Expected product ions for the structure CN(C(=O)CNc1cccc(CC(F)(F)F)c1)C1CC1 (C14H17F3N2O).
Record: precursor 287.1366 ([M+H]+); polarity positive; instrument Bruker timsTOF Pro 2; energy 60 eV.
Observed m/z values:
Product m/z: 109.045 188.069 91.054 148.056 119.073 140.044 168.063 118.066
Relative: 100 62 43 32 28 23 22 21
ion: - [C9H9F3N+] [C7H7+] - [C8H9N+] [C8H6F2+] - [C8H8N+]
Collision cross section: 164.0
